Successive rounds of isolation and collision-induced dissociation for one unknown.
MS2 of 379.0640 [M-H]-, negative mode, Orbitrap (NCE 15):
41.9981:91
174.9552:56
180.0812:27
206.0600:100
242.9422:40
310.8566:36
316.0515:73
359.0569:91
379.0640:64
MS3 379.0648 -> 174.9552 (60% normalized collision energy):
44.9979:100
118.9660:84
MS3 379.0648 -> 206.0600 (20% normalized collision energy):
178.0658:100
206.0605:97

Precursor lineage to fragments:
C21H13ClFN2O2- -(C7H5ClFNO)-> C14H8NO-
Give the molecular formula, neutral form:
C21H14ClFN2O2
Which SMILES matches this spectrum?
c1ccc(Cl)c(C(=O)NC(=O)NC2c3ccccc3-c3ccccc32)c1F
